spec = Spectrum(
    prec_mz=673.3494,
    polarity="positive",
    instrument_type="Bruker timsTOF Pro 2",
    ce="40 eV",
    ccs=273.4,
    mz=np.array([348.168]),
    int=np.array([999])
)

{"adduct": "[2M+Na]+", "formula": "C19H23N3O2"}
